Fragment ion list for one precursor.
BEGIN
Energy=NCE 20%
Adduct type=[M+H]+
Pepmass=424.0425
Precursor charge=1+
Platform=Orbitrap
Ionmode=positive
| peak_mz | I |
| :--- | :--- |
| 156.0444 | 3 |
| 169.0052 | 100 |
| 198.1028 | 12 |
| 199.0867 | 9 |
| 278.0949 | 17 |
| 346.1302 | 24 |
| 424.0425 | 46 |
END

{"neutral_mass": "423.0349", "precursor_ion": "C18H20BrClN3O2+", "formula": "C18H19BrClN3O2", "groups": "amide, methoxy, benzene ring, piperidine, pyrrolidine, pyrazole, aryl chloride", "smiles": "COc1ccc(Cl)cc1C(=O)N1C2CCC1CC(n1cc(Br)cn1)C2"}
